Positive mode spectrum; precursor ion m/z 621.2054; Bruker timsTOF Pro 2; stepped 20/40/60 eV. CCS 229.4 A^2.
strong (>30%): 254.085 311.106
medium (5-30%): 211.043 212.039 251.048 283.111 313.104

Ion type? [2M+H]+
Assigned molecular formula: C14H18N2O4S
Inferred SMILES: CC(C)S(=O)(=O)c1ccc(C(=O)N2CCNC(=O)C2)cc1
